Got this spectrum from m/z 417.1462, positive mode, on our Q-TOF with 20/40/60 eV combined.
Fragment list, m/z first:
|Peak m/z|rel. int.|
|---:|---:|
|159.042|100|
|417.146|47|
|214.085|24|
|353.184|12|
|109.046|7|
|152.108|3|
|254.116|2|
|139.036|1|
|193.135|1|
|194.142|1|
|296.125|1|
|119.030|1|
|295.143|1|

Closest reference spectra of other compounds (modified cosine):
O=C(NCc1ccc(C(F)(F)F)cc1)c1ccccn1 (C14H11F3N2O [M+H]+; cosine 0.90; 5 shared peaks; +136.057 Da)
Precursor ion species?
[M+H]+
Neutral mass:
416.1381
Which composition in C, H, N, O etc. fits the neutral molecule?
C19H23F3N2O3S
What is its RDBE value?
8
Any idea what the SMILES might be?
O=C1CCC2CN(S(=O)(=O)Cc3cccc(C(F)(F)F)c3)CCC2N1C1CC1
